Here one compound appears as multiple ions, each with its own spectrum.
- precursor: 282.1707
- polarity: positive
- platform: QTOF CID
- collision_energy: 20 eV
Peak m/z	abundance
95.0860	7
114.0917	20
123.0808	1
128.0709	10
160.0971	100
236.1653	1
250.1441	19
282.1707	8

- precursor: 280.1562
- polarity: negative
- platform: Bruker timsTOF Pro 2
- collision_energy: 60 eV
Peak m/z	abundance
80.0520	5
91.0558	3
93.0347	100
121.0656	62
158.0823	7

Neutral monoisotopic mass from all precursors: 281.1634 from 282.1707 as [M+H]+, 281.1635 from 280.1562 as [M-H]-.
Q: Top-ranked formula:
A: C15H23NO4
Q: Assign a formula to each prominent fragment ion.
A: from the [M-H]- precursor, 158.0823 C7H12NO3-; 121.0656 C8H9O-; 93.0347 C6H5O-; 91.0558 C7H7-; 80.0520 C5H6N-
Q: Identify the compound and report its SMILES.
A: COCC1(C(=O)O)CCCN1C(=O)CC1=CCCCC1
